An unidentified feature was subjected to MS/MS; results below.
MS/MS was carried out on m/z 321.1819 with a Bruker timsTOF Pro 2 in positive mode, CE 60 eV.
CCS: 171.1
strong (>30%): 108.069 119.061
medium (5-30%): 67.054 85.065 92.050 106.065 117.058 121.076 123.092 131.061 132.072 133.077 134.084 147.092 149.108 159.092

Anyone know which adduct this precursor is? [M+H]+. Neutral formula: C17H24N2O4. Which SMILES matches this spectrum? CC(=O)N(C)c1ccccc1NC(=O)C(C)OCC1CCCO1. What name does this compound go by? N-[2-(N-methylacetamido)phenyl]-2-[(oxolan-2-yl)methoxy]propanamide.
